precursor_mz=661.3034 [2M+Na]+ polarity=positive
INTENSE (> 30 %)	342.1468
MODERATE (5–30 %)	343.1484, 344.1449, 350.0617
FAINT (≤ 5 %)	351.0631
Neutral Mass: 319.1566
Formula: C13H25N3O4S
Instrument: Bruker timsTOF Pro 2
Collision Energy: 20 eV
Ccs: 252.6
